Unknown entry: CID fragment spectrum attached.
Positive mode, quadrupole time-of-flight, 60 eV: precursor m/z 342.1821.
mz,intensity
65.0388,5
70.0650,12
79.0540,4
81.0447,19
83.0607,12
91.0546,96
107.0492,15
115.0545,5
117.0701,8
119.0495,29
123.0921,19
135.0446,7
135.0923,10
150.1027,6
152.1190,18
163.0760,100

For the [M+H]+ case the neutral comes to 342.1821 - 1.0073 = 341.1748 Da.
Entry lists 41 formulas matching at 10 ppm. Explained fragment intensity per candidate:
C16H24FN3O4 -0.8 ppm, 97%
C19H23N3O3 +2.6 ppm, 96%
C12H20FN9O2 +7.1 ppm, 97%
Rather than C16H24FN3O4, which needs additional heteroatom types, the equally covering C19H23N3O3 is selected (+2.6 ppm, RDBE 10).
Main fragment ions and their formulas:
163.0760 C10H11O2+, loss of C9H13N3O
152.1190 C8H14N3+, loss of C11H10O3
123.0921 C7H11N2+, loss of C12H13NO3
119.0495 C8H7O+, loss of C11H17N3O2
107.0492 C7H7O+, loss of C12H17N3O2
91.0546 C7H7+, loss of C12H17N3O3; benzyl/tropylium
81.0447 C4H5N2+, loss of C15H19NO3
The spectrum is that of 2-(2,3-dihydro-1,4-benzodioxin-6-yl)-1-[3-(1H-pyrazol-5-yl)piperidin-1-yl]propan-1-one, C19H23N3O3, SMILES CC(C(=O)N1CCCC(c2ccn[nH]2)C1)c1ccc2c(c1)OCCO2.
